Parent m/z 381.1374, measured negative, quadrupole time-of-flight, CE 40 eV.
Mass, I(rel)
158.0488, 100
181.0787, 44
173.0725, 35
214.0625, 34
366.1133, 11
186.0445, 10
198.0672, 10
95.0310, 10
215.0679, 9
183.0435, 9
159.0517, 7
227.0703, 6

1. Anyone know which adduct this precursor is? [M-H]-
2. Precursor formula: C20H18FN4O3-
3. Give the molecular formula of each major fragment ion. 366.1133 C19H15FN4O3-, 214.0625 C11H8N3O2-, 181.0787 C9H10FN2O-, 173.0725 C10H9N2O-, 158.0488 C9H6N2O-
4. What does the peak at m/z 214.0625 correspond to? C11H8N3O2-
5. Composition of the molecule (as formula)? C20H19FN4O3
6. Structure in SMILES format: C(CNC(=O)c1ccc(F)cc1)NC(=O)c1c[nH]nc1-c1ccc(OC)cc1
